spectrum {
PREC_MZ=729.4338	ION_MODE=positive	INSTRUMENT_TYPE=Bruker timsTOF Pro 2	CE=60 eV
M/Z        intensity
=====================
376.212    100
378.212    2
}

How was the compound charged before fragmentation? [2M+Na]+
Elemental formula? C20H27N5O
